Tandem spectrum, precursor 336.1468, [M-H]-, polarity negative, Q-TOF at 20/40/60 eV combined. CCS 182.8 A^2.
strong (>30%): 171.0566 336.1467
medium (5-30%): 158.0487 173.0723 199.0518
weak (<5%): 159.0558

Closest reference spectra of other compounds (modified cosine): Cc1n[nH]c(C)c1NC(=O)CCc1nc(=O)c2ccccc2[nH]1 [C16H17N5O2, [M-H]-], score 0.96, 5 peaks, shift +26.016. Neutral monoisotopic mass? 337.1539. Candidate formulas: C18H19N5O2 (+0.6 ppm), C15H20FN5O3 (-2.8 ppm), C10H24ClN9S (-6.9 ppm); 37 CHNOPSFCl formulas within 10 ppm. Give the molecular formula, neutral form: C18H19N5O2. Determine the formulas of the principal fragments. 199.0518 C11H7N2O2-; 173.0723 C10H9N2O-; 171.0566 C10H7N2O-; 159.0558 C9H7N2O-. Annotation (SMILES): Cc1nccc(C(C)NC(=O)CCc2nc3ccccc3c(=O)[nH]2)n1.
